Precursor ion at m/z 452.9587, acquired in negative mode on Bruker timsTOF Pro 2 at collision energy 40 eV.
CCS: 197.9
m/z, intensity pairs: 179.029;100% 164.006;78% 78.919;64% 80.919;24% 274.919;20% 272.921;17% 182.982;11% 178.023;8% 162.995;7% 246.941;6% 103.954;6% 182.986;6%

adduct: [M-H]-
formula: C17H15BrN2O4S2
smiles: COc1ccc2nc(NC(=O)CS(=O)(=O)Cc3cccc(Br)c3)sc2c1
